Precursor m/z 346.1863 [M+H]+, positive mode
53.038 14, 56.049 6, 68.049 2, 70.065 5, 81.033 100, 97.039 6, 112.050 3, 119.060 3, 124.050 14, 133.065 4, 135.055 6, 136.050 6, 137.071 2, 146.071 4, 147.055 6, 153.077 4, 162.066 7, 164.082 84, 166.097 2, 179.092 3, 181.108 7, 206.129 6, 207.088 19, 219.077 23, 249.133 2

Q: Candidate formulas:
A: C12H24ClN9O (-0.6 ppm), C14H27ClF3N3O (-1.3 ppm), C17H23N5O3 (-3.1 ppm); 19 CHNOPSFCl formulas within 5 ppm
Q: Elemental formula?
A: C17H23N5O3
Q: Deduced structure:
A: CCCOc1nccnc1N1CCC(NC(=O)NCc2ccco2)C1
Q: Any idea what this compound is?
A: 1-[(FURAN-2-YL)METHYL]-3-[1-(3-PROPOXYPYRAZIN-2-YL)PYRROLIDIN-3-YL]UREA
Q: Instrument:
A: Orbitrap ID-X
Q: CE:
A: 60% (normalized)
